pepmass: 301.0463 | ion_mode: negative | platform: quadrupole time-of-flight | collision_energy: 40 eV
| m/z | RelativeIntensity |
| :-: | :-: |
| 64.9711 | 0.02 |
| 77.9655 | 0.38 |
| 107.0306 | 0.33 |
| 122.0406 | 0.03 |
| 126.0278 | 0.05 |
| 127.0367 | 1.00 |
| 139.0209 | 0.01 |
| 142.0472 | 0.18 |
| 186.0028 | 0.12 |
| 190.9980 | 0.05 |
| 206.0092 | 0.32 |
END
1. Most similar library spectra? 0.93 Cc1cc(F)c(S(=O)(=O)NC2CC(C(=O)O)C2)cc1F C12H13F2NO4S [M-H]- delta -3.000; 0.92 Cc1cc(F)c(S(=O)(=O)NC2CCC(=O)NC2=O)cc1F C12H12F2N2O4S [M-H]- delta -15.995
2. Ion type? [M-H]-
3. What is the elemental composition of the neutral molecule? C12H12F2N2O3S
4. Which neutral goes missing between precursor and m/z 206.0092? C5H5NO
5. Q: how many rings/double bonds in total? 7
6. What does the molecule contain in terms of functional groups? sulfonamide, benzene ring, aryl fluoride
7. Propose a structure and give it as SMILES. Cc1cc(CNS(=O)(=O)c2cc(F)c(C)cc2F)on1
